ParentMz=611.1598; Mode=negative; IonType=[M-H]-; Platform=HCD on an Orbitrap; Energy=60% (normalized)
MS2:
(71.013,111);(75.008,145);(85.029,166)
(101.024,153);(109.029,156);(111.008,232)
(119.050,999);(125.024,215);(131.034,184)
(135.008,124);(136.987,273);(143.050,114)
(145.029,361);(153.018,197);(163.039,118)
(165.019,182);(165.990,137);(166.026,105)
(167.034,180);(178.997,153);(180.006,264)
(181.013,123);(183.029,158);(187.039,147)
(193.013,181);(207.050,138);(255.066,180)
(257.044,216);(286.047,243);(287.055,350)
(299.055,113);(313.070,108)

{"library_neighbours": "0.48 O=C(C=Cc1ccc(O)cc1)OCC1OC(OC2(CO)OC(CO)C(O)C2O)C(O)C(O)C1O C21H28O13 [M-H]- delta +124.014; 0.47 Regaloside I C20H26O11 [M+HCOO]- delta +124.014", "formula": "C27H32O16", "fragments": "287.055 C15H11O6-; 286.047 C15H10O6-; 180.006 C8H4O5-; 136.987 C6HO4-; 119.050 C8H7O-", "np_class": "Shikimates and Phenylpropanoids > Flavonoids > Chalcones", "smiles": "O=C1C(=C(O)C=Cc2ccc(O)cc2)C(O)=C(C2OC(CO)C(O)C(O)C2O)C(=O)C1(O)C1OC(CO)C(O)C(O)C1O", "name": "Hydroxysafflor Yellow A"}
